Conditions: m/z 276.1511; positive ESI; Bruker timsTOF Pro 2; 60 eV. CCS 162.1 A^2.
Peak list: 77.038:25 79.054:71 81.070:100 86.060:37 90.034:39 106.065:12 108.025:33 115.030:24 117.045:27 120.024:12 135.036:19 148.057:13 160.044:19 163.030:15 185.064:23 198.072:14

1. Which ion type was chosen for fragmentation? [M+H]+
2. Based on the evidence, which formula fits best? C15H18FN3O
3. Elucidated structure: CNC(=O)C1CCC(Nc2cccc(F)c2C#N)CC1
4. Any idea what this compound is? 4-[(2-cyano-3-fluorophenyl)amino]-N-methylcyclohexane-1-carboxamide
